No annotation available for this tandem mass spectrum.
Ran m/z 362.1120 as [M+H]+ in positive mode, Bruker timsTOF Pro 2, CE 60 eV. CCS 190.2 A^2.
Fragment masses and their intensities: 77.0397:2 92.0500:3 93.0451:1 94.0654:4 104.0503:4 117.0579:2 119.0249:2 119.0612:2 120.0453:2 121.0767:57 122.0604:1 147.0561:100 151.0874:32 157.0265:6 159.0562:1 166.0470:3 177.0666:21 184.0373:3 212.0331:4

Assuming [M+H]+, what neutral mass results? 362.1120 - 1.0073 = 361.1047 Da.
Formula: C18H14F3N3O2, +2.5 ppm, RDBE 12 (one of 102 candidates at 10 ppm).
Peak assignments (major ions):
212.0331 C10H5F3NO+, loss of C8H10N2O
177.0666 C9H9N2O2+, loss of C9H6F3N
94.0654 C6H8N+, loss of C12H7F3N2O2
Annotation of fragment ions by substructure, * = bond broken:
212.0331 *C(=O)c1cc2ccc(C(F)(F)F)cc2[nH]1
177.0666 *C(=O)Nc1cnc2c(c1)COCC2
Name: N-{5H,7H,8H-pyrano[4,3-b]pyridin-3-yl}-6-(trifluoromethyl)-1H-indole-2-carboxamide; Formula: C18H14F3N3O2; SMILES: O=C(Nc1cnc2c(c1)COCC2)c1cc2ccc(C(F)(F)F)cc2[nH]1
